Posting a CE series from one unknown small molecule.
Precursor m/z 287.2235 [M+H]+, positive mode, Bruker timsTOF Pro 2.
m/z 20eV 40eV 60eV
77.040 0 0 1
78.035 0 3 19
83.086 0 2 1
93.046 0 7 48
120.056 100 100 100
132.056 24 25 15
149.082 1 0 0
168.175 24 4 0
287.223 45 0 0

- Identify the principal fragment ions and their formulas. 168.175 C11H22N+, 132.056 C7H6N3+, 120.056 C6H6N3+
- Anyone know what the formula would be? C17H26N4
- Inferred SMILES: CC(C)(C)C1CCC(NCc2nnc3ccccn23)CC1
